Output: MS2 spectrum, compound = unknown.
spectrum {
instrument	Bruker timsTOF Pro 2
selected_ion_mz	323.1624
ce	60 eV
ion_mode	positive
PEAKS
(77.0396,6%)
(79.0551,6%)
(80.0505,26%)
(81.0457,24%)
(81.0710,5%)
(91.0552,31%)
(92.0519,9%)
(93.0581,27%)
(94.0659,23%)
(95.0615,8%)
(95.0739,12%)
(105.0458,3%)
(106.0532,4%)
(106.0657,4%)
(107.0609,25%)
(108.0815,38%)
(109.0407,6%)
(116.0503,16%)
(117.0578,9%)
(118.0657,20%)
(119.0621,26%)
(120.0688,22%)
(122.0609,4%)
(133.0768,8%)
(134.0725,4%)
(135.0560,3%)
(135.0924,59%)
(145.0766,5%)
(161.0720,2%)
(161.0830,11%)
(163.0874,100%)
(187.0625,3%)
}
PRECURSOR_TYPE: [M+H]+
Composition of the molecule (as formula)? C17H18N6O
Any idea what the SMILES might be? O=C(Nc1cccc(-c2nnc[nH]2)c1)c1n[nH]c2c1CCCCC2
